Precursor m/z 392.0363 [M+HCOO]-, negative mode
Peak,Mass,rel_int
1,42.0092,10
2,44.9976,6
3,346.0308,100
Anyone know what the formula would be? C14H14BrN5O
What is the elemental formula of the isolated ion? C15H15BrN5O3-
Assign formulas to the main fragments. 346.0308 C14H13BrN5O-
Annotation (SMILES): Cc1cc(-c2ccc(CNc3nnnn3C)o2)ccc1Br
Instrument: Orbitrap ID-X
CE: NCE 15
